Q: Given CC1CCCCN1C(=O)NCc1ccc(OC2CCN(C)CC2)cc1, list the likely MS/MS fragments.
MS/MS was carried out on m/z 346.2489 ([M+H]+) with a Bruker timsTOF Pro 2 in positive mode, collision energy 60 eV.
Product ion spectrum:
large (above 30% of base peak) at m/z 98.097.
medium (5-30%) at m/z 70.066 247.145.
small (below 5%) at m/z 84.081.
CCS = 202.5
